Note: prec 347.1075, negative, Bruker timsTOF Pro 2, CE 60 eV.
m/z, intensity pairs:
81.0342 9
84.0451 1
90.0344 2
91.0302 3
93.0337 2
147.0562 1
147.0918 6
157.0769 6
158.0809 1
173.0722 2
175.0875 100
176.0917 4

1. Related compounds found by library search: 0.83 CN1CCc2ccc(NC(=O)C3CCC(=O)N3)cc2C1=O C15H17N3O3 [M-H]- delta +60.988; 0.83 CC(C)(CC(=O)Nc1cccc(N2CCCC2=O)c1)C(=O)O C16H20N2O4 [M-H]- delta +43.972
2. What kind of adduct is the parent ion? [M-H]-
3. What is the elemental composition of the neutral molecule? C17H20N2O4S
4. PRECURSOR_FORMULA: C17H19N2O4S-
5. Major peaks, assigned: 175.0875 C10H11N2O-; 147.0918 C9H11N2-; 81.0342 C5H5O-
6. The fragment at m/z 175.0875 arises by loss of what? C7H8O3S
7. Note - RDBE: 9
8. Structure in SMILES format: O=C(CC1(C(=O)O)CCSC1)Nc1cccc(N2CCCC2=O)c1
9. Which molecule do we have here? 3-({[3-(2-oxopyrrolidin-1-yl)phenyl]carbamoyl}methyl)thiolane-3-carboxylic acid
